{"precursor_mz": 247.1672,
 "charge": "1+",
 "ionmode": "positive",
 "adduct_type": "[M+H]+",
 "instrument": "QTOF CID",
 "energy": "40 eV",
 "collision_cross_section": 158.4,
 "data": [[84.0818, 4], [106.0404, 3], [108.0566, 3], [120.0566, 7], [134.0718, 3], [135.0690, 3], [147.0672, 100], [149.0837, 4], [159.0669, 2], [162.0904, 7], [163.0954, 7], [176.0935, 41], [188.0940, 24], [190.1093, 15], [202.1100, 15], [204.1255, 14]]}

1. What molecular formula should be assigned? C12H18N6
2. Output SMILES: Cc1nc(N2CC(N(C)C)C2)c2cnn(C)c2n1
